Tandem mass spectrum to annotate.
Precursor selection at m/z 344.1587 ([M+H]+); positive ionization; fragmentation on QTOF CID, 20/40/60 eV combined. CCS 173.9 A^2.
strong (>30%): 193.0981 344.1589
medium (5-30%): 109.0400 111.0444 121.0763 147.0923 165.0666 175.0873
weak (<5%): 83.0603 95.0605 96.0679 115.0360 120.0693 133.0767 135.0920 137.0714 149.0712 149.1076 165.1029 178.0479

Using [M+H]+, the arithmetic 344.1587 - 1.0073 gives 343.1514 Da for M.
Accurate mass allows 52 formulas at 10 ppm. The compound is C16H20F3N3O2 (+1.9 ppm, 7 rings plus double bonds).
MS2 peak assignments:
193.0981 C10H13N2O2+, loss of C6H8F3N
165.0666 C8H9N2O2+, loss of C8H12F3N
149.1076 C9H13N2+, loss of C7H8F3NO2
121.0763 C7H9N2+, loss of C9H12F3NO2
111.0444 C6H7O2+, loss of C10H14F3N3
109.0400 C5H5N2O+, loss of C11H16F3NO
95.0605 C5H7N2+, loss of C11H14F3NO2
Product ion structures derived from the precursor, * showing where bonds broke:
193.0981 *C(=O)C1CCCOC1c1nccn1C
111.0444 *C(=O)C1CCCOC1*
109.0400 *OC(*)c1nccn1C
95.0605 *C(*)c1nccn1C
The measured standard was 1-[(2R,3R)-2-(1-methyl-1H-imidazol-2-yl)oxane-3-carbonyl]-4-(trifluoromethyl)-1,2,3,6-tetrahydropyridine (C16H20F3N3O2), SMILES Cn1ccnc1C1OCCCC1C(=O)N1CC=C(C(F)(F)F)CC1.
